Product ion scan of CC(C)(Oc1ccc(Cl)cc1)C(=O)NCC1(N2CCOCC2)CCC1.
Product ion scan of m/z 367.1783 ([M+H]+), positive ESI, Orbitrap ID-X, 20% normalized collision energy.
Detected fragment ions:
strong (>30%): 367.178
medium (5-30%): 280.110 240.183
weak (<5%): 154.122 153.115 140.107
